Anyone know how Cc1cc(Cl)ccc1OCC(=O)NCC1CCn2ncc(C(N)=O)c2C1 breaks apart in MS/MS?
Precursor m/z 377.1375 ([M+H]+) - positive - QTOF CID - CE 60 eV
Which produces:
Strong, >30%: 147.056 [C8H7N2O+]
Medium, 5-30%: 186.066 [C10H8N3O+] 161.071 [C9H9N2O+] 160.063 145.040 [C8H5N2O+] 132.068 [C8H8N2+] 119.061 [C7H7N2+] 109.040 [C5H5N2O+] 103.054 [C8H7+] 92.050 [C6H6N+]
Weak, <5%: 200.082 [C11H10N3O+] 176.082 [C9H10N3O+] 173.070 [C10H9N2O+] 159.055 [C9H7N2O+] 131.061 [C8H7N2+] 125.016 [C7H6Cl+] 106.065 [C7H8N+] 78.046 [C6H6+] 77.038 [C6H5+] 76.030 [C6H4+]
